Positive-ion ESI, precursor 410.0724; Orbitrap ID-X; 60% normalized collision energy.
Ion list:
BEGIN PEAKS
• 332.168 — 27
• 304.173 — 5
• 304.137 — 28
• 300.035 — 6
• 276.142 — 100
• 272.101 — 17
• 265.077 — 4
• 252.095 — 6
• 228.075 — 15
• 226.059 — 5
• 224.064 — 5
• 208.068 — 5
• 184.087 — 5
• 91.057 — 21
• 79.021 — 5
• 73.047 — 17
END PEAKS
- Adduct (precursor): [M+H]+
- Neutral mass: 409.0651
- Formulas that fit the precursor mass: C14H15F3N3O6P (+0.2 ppm), C11H20Cl2F2N5O3P (+0.6 ppm), C19H18ClFNO4P (+1.3 ppm), C17H15NO11 (+1.5 ppm), C14H16ClN9S2 (-1.8 ppm); 115 CHNOPSFCl formulas within 5 ppm
- Determine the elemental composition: C14H15F3N3O6P
- Which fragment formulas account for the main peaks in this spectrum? 272.101 C12H13F3N3O+
- Structure, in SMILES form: O=c1[nH]c2cc(C(F)(F)F)c(N3CCOCC3)cc2n(CP(=O)(O)O)c1=O
- What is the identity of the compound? Fanapanel
